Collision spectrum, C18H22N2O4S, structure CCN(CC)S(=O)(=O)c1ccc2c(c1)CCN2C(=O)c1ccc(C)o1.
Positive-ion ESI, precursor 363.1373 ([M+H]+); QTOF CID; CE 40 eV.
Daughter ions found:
mz,intensity,formula
109.0288,100,C6H5O2+
118.0654,5,C8H8N+
146.0603,3,C9H8NO+
226.0867,21,C14H12NO2+
227.0931,11,C14H13NO2+
